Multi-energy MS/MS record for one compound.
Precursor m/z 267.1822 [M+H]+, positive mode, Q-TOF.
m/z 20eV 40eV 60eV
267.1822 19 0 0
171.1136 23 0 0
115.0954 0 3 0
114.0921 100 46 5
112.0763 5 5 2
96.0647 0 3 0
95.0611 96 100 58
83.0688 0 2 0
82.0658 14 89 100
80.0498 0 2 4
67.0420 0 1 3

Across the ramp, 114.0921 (C6H12NO+) is the base peak at the low end and 82.0658 (C5H8N+) at the high end.
Question: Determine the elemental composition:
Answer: C13H22N4O2
Question: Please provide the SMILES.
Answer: COC1CC(C(=O)N(C)Cc2cnn(C)c2)N(C)C1
